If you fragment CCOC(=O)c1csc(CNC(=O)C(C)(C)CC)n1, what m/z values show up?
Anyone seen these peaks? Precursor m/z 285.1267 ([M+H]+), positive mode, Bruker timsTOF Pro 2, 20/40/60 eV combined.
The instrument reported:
Abundant (30-100%): [71.0857 [C5H11+] / 111.9855 [C4H2NOS+] / 141.0121 [C5H5N2OS+] / 170.0274 [C7H8NO2S+] / 187.0542 [C7H11N2O2S+] / 285.1271 [C13H21N2O3S+]]
Less abundant (5-30%): [141.9961 [C5H4NO2S+] / 189.0502 / 239.0852 [C11H15N2O2S+] / 267.1160 [C13H19N2O2S+]]
Low abundance (0-5%): [83.9903 [C3H2NS+] / 98.0056 [C4H4NS+] / 143.0049 [C5H5NO2S+] / 158.0276 [C6H8NO2S+] / 172.0227]
CCS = 166.9
